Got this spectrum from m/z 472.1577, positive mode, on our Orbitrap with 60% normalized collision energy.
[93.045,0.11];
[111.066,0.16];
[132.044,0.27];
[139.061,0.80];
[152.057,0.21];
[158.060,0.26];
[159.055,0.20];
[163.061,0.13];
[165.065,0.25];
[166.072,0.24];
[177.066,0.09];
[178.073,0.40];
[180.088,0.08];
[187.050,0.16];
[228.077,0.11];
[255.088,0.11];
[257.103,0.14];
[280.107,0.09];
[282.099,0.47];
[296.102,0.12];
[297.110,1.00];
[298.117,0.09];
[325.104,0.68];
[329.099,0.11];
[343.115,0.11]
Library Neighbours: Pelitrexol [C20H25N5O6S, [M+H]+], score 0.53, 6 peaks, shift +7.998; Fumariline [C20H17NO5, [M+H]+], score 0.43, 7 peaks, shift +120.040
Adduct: [M+H]+
Candidate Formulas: C20H21N7O7 (+0.4 ppm), C22H26N5O3PS (+2.2 ppm), C17H34Cl2F3N3S2 (-4.0 ppm), C32H17N5 (+4.3 ppm), C14H23F2N7O9 (-4.5 ppm); 144 CHNOPSFCl formulas within 5 ppm
Formula: C20H21N7O7
Fragments: 325.104 C15H13N6O3+, 297.110 C14H13N6O2+, 282.099 C14H12N5O2+, 178.073 C7H8N5O+, 165.065 C6H7N5O+, 158.060 C10H8NO+, 139.061 C5H7N4O+, 132.044 C8H6NO+
Smiles: Nc1nc(=O)c2c([nH]1)NCC1CN(c3ccc(C(=O)NC(CCC(=O)O)C(=O)O)cc3)C(=O)N21
